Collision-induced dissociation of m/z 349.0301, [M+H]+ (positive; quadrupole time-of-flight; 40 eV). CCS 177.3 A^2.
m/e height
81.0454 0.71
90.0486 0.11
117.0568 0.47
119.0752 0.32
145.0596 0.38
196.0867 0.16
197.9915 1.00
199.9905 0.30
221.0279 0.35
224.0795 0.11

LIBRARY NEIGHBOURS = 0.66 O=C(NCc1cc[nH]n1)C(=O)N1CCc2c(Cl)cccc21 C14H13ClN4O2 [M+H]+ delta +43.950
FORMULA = C14H13BrN4O2
FRAGMENTS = 197.9915 C8H9BrN+, 117.0568 C8H7N+, 81.0454 C4H5N2+
GROUPS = amide, benzene ring, pyrazole, aryl bromide
SMILES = O=C(NCc1cc[nH]n1)C(=O)N1CCc2ccc(Br)cc21
